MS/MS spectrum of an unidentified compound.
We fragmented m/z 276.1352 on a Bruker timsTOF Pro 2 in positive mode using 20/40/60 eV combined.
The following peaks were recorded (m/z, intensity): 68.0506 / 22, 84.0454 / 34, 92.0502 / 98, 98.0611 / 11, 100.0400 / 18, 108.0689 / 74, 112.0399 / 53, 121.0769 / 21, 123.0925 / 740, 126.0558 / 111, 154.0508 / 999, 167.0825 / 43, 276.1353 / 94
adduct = [M+H]+
formula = C14H17N3O3
smiles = Cc1cccnc1N(C)C(=O)CCN1C(=O)CCC1=O
